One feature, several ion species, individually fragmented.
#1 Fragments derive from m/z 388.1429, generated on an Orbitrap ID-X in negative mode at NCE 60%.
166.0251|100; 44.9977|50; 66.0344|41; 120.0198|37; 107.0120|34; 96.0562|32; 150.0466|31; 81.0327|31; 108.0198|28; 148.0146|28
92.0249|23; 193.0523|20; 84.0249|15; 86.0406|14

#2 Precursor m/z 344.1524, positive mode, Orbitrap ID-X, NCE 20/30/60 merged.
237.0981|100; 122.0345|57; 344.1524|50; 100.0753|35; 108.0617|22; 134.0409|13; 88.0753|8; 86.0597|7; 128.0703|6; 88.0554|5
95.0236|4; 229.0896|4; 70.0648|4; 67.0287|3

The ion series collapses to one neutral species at 343.1447 from 388.1429 as [M+HCOO]-, 343.1451 from 344.1524 as [M+H]+.
formula	C14H19F2N5O3
fragments	from the [M+H]+ precursor, 237.0981 C10H13N4O3+; 134.0409 C5H6F2NO+; 122.0345 C5H4N3O+; 108.0617 C4H8F2N+; 100.0753 C5H10NO+
smiles	O=C(Cn1cc(NC(=O)N2CCC(F)(F)C2)cn1)N1CCOCC1
